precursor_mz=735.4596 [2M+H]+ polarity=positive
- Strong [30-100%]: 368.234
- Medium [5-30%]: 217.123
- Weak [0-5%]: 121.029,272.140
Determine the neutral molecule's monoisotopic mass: 367.2260
Which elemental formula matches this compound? C22H29N3O2
Formula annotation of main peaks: 368.234 C22H30N3O2+; 217.123 C14H17O2+; 121.029 C7H5O2+
What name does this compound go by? 4-{1-[4-(cyclohexylmethoxy)benzoyl]pyrrolidin-3-yl}-1-methyl-1H-pyrazole
In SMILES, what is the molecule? Cn1cc(C2CCN(C(=O)c3ccc(OCC4CCCCC4)cc3)C2)cn1
Which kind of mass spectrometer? Bruker timsTOF Pro 2
Which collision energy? 20/40/60 eV combined
CCS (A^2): 288.9
